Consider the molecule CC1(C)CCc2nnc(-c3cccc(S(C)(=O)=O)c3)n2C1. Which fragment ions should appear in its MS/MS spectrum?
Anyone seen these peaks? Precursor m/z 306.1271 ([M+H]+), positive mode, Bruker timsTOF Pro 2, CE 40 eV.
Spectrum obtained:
|m/z|norm. int.|Annotation|
|:-:|:-:|:-:|
|306.128|100|C15H20N3O2S+|
|227.142|87|C14H17N3+|
|250.065|55|C11H12N3O2S+|
|264.080|37|C12H14N3O2S+|
|237.057|30|C10H11N3O2S+|
|182.028|22||
|185.096|20||
|171.080|20||
|236.049|13|C10H10N3O2S+|
|159.080|10||
|212.119|8|C13H14N3+|
|208.043|6||
|158.071|6|C9H8N3+|
|198.104|4|C12H12N3+|
|184.087|3|C11H10N3+|
|277.087|3|C13H15N3O2S+|
